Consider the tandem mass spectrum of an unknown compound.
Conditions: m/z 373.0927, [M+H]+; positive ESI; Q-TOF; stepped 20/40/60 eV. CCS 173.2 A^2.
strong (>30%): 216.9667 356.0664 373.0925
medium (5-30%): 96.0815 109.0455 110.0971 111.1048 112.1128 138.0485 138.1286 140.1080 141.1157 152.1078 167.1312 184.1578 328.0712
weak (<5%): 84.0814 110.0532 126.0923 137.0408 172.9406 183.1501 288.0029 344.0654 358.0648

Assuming [M+H]+, subtracting the adduct gives 373.0927 - 1.0073 = 372.0854 Da for the neutral.
Allowing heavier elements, C16H22BrFN2O2 fits at +1.5 ppm (RDBE 6).
Here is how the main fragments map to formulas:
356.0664 C16H20BrFNO2+, loss of ammonia (H3N)
216.9667 C8H7BrFO+, loss of C8H16N2O
167.1312 C10H17NO+, loss of C6H6BrFNO
138.0485 C8H7FO+, loss of C8H16BrN2O
112.1128 C7H14N+, loss of C9H9BrFNO2
Putative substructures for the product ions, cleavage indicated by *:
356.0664 *C(C)C1CCCN(C(=O)C(C)Oc2ccc(F)cc2Br)C1
216.9667 *C(C)Oc1ccc(F)cc1Br
167.1312 *C(C)C(=O)N1CCCC(C(*)C)C1
138.0485 *c1cc(F)ccc1OC(*)C
Solution: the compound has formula C16H22BrFN2O2 and SMILES C1(C(C)N)CCCN(C(=O)C(C)Oc2ccc(F)cc2Br)C1.
